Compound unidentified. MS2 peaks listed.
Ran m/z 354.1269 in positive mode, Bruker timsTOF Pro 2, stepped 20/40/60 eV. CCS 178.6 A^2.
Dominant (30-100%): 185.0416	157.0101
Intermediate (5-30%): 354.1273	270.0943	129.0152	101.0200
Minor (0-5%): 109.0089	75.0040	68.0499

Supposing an [M+H]+ ion, M works out to 354.1269 - 1.0073 = 353.1196 Da.
Elemental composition C16H17F2N3O4 (+2.6 ppm, RDBE 9), picked from 80 formulas within 10 ppm.
Can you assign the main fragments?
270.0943 C13H14F2NO3+, loss of C3H4N2O
185.0416 C9H7F2O2+, loss of C7H11N3O2
157.0101 C7H3F2O2+, loss of C9H15N3O2
129.0152 C6H3F2O+, loss of C10H15N3O3
101.0200 C5H3F2+, loss of C11H15N3O4
Structural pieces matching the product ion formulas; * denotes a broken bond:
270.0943 *C1CC(O)CN1C(=O)c1c(F)ccc(OCC)c1F
185.0416 *C(=O)c1c(F)ccc(OCC)c1F
157.0101 *Oc1ccc(F)c(C(*)=O)c1F
129.0152 *Oc1ccc(F)c(*)c1F
The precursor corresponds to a C16H17F2N3O4 species with structure CCOc1ccc(F)c(C(=O)N2CC(O)CC2c2nc(C)no2)c1F.
